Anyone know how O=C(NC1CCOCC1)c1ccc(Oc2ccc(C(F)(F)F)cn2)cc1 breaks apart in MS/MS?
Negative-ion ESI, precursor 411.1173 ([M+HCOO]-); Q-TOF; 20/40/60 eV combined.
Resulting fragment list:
162.0171|62%
238.0479|16%
365.1112|100%
CCS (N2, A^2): 207.9
